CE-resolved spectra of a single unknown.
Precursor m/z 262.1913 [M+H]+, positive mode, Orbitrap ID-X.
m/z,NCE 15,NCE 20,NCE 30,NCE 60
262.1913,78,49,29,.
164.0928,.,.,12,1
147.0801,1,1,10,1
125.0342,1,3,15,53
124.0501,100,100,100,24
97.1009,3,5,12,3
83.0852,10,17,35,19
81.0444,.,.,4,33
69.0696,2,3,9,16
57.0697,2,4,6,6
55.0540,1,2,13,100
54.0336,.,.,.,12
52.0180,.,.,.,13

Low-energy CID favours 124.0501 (C5H6N3O+), whereas high-energy CID favours 55.0540 (C4H7+).
{"fragments": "124.0501 C5H6N3O+; 97.1009 C7H13+; 83.0852 C6H11+; 81.0444 C4H5N2+; 69.0696 C5H9+; 55.0540 C4H7+; 54.0336 C3H4N+; 52.0180 C3H2N+", "formula": "C15H23N3O", "smiles": "CC(CCC1CCCCC1)NC(=O)c1cccnn1"}
